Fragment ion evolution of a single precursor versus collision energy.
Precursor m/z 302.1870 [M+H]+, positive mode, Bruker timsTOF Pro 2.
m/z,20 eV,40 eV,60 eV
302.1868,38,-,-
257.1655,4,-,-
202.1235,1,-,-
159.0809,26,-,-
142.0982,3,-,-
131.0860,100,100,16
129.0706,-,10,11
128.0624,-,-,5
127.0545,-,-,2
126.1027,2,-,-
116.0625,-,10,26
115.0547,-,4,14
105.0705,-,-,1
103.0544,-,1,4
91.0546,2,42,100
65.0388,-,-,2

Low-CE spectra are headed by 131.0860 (C10H11+); high-CE spectra are headed by 91.0546 (C7H7+).
Peak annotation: 159.0809 C11H11O+; 131.0860 C10H11+; 129.0706 C10H9+; 116.0625 C9H8+; 115.0547 C9H7+; 91.0546 C7H7+. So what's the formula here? C17H23N3O2. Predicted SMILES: C1CC1(C(=O)N1CCN(CC(N)=O)CC1)c1ccccc1C. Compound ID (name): 2-{4-[1-(2-methylphenyl)cyclopropanecarbonyl]piperazin-1-yl}acetamide.
